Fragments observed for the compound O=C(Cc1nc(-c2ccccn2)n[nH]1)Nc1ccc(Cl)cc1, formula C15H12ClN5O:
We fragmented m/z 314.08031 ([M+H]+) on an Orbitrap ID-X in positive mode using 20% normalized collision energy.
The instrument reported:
strong (>30%): 159.06646 [C8H7N4+] 187.06146 [C9H7N4O+] 314.08016 [C15H13ClN5O+]
medium (5-30%): 131.06031 296.06987 [C15H11ClN5+]
